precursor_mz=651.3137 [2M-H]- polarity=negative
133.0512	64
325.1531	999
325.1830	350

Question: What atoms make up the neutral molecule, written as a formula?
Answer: C15H18N8O
Question: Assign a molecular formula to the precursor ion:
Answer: C30H35N16O2-
Question: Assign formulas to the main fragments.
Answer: 325.1531 C15H17N8O-, 133.0512 C6H5N4-
Question: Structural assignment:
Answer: C(=O)(Nc1ccc2[nH]nnc2c1)NC1CCCn2nc(CC)nc21
Question: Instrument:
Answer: Bruker timsTOF Pro 2
Question: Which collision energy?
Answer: 20/40/60 eV combined
Question: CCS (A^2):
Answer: 259.9
